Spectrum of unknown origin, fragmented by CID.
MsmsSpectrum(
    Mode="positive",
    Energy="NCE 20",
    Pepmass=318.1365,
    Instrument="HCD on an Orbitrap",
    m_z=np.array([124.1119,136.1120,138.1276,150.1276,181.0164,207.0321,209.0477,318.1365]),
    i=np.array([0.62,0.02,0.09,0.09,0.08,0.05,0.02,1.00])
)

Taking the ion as [M+H]+, the neutral mass is 318.1365 - 1.0073 = 317.1292 Da.
Formula: C17H20ClN3O, -0.8 ppm, RDBE 9 (one of 18 candidates at 5 ppm).
Annotated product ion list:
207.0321 C10H8ClN2O+, loss of C7H13N
181.0164 C8H6ClN2O+, loss of C9H15N
150.1276 C10H16N+, loss of C7H5ClN2O
138.1276 C9H16N+, loss of C8H5ClN2O
124.1119 C8H14N+, loss of C9H7ClN2O
Identified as Clc1ccc2oc(N3CC(N4CC5CCCC5C4)C3)nc2c1 (molecular formula C17H20ClN3O).
